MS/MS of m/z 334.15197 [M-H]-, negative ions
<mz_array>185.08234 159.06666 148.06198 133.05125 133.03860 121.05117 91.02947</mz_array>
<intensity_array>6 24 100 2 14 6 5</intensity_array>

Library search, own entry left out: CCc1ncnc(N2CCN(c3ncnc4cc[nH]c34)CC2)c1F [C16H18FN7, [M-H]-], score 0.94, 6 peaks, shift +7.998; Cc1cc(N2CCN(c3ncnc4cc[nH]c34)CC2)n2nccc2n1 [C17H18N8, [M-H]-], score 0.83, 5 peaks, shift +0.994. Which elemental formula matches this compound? C16H17N9. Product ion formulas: 159.06666 C8H7N4-, 148.06198 C6H6N5-, 133.03860 C5H3N5-. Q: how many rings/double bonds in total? 13. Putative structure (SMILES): Cn1cnc2c(N3CCN(c4ncnc5cc[nH]c45)CC3)ncnc21. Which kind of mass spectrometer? Orbitrap ID-X. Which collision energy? NCE 60.
